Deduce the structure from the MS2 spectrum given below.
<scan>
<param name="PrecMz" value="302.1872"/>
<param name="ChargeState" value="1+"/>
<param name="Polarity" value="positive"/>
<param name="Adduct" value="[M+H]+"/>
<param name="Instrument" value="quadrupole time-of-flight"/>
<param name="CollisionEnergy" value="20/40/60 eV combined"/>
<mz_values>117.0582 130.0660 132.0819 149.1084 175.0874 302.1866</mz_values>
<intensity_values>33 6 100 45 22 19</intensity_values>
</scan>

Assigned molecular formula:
C17H23N3O2
Elucidated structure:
O=C(NC1CCCc2cccnc21)NC1CC12CCOCC2
Identify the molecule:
3-{6-oxaspiro[2.5]octan-1-yl}-1-[(8R)-5,6,7,8-tetrahydroquinolin-8-yl]urea
